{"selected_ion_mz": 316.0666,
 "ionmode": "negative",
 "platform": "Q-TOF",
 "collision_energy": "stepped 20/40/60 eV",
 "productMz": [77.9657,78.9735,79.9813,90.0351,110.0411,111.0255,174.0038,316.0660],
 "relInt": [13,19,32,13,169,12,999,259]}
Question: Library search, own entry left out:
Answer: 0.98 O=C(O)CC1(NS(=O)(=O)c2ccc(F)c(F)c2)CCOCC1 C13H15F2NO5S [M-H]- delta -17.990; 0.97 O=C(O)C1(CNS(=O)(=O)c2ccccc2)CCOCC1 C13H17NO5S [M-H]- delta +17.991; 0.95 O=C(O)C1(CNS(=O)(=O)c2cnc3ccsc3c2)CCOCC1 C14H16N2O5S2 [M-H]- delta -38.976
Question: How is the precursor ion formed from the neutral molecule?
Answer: [M-H]-
Question: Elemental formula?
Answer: C13H16FNO5S
Question: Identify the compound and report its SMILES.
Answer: O=C(O)C1(CNS(=O)(=O)c2ccc(F)cc2)CCOCC1
Question: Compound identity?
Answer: 4-[(4-fluorobenzenesulfonamido)methyl]oxane-4-carboxylic acid
